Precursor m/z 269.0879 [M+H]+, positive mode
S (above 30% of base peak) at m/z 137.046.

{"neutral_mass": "268.0808", "formula": "C10H12N4O5", "fragments": "137.046 C5H5N4O+", "neutral_losses": "C5H8O4 (an anhydropentose) to 137.046", "np_class": "Carbohydrates / Nucleosides", "smiles": "O=c1nc[nH]c2c1ncn2C1OC(CO)C(O)C1O", "name": "inosine", "reported_from": "Homo sapiens, Fritillaria thunbergii, Escherichia coli and others", "instrument": "Orbitrap ID-X", "collision_energy": "NCE 20"}
